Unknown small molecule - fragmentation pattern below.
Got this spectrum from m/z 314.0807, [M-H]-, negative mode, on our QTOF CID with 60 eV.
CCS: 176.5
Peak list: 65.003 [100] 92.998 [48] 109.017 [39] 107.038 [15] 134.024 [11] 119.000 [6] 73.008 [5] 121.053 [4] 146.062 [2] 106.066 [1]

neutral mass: 315.0874
precursor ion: C14H17ClNO5-
formula: C14H18ClNO5
rdbe: 6
groups: carboxylic acid, amide, furan, aryl chloride
smiles: CCOC1CC(NC(=O)c2ccc(Cl)o2)(C(=O)O)C1(C)C
